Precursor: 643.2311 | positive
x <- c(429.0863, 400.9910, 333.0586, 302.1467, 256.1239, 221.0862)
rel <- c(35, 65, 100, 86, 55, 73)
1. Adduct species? [2M+H]+
2. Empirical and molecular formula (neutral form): C18H15N3O3
3. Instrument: Bruker timsTOF Pro 2
4. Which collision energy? 40 eV
5. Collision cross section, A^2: 229.2
